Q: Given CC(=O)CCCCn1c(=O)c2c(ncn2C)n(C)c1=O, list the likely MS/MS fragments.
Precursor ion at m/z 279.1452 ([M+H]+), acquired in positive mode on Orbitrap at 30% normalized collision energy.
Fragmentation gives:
mass/charge, abundance, assignment
43.018, 25, C2H3O+
99.080, 50, C6H11O+
110.071, 5, 
112.087, 6, 
138.066, 13, 
156.077, 8, 
181.072, 100, C7H9N4O2+
279.145, 7, C13H19N4O3+
